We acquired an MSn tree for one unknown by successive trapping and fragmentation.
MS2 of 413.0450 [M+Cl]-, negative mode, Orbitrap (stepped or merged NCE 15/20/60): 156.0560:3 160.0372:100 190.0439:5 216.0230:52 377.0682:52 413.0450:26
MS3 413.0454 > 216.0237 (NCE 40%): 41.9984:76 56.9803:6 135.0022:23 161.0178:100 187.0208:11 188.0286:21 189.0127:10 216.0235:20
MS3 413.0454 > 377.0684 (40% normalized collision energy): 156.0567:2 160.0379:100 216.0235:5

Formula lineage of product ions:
C17H13ClF3N4OS- -(C7H7ClF3N)-> C10H6N3OS-
C17H13ClF3N4OS- -(ClH)-> C17H12F3N4OS-
Q: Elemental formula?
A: C17H13F3N4OS
Q: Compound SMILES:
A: O=C(NCc1nccnc1-c1ccsc1)Nc1ccc(C(F)(F)F)cc1
